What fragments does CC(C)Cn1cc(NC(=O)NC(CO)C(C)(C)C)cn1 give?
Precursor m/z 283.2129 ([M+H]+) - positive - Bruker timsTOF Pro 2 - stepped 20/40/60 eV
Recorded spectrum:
[82.0410, 3] C3H4N3+;[83.0863, 3] C6H11+;[84.0564, 3] C3H6N3+;[110.0353, 62] C4H4N3O+;[118.1231, 27] C6H16NO+;[166.0980, 100] C8H12N3O+;[227.1509, 2] C10H19N4O2+;[283.2135, 83] C14H27N4O2+
Collision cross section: 177.5
